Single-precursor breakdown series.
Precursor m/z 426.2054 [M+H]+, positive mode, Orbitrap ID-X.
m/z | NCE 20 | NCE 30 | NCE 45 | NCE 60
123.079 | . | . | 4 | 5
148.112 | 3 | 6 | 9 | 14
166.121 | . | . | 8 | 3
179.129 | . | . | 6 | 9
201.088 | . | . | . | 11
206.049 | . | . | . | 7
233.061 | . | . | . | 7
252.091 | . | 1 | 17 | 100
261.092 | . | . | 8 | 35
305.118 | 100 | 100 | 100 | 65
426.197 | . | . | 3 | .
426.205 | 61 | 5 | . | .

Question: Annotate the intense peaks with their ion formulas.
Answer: 305.118 C13H17N6OS+; 261.092 C11H13N6S+; 201.088 C9H9N6+; 148.112 C10H14N+
Question: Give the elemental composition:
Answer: C21H27N7OS
Question: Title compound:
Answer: N-{2-[ETHYL(PHENYL)AMINO]ETHYL}-1-METHYL-4-(THIOMORPHOLIN-4-YL)-1H-PYRAZOLO[3,4-D]PYRIMIDINE-6-CARBOXAMIDE
Question: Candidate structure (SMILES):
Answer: CCN(CCNC(=O)c1nc(N2CCSCC2)c2cnn(C)c2n1)c1ccccc1
